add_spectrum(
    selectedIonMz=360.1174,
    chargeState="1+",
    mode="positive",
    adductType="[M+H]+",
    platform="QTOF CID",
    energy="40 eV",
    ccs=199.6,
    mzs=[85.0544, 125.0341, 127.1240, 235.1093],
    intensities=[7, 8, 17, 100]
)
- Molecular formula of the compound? C15H16F3N3O4
- Which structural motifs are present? methoxy; pyridine; trifluoromethyl
- Annotation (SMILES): COC1(c2nnc(COc3ccc(C(F)(F)F)nc3C)o2)CCOC1
